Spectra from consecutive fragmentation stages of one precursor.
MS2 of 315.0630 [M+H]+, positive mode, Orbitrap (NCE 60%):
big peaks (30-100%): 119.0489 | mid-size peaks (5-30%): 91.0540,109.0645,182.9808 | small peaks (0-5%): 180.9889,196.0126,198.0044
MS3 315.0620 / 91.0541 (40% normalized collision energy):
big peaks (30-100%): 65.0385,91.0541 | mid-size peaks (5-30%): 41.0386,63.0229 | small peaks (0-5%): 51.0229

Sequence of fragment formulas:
C16H15N2OS2+, minus C9H8N2OS2 gives C7H7+
Formula: C16H14N2OS2
Smiles: CSc1nc2ccc(NC(=O)c3ccccc3C)cc2s1
